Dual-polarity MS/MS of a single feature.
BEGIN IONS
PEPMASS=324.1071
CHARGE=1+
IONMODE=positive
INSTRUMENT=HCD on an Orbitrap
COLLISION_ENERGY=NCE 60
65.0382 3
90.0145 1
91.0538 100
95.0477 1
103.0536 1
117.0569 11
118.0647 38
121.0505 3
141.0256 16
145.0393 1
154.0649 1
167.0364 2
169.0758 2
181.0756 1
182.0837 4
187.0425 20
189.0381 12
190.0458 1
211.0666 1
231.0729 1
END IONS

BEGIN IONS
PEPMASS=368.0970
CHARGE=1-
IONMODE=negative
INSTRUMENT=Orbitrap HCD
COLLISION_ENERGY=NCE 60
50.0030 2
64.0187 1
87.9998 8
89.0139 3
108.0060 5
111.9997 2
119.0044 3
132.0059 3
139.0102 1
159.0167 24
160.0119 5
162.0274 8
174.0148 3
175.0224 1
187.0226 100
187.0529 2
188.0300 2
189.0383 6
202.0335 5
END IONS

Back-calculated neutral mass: 323.0998 from 324.1071 as [M+H]+; 323.0988 from 368.0970 as [M+HCOO]-.
What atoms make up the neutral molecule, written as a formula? C14H12F3N5O. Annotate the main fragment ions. from the [M+HCOO]- precursor, 202.0335 C6H3F3N5-, 189.0383 C6H4F3N4-, 187.0226 C6H2F3N4-. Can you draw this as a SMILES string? OC(CNc1ccc2nnc(C(F)(F)F)n2n1)c1ccccc1. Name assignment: 1-phenyl-2-{[3-(trifluoromethyl)-[1,2,4]triazolo[4,3-b]pyridazin-6-yl]amino}ethan-1-ol.
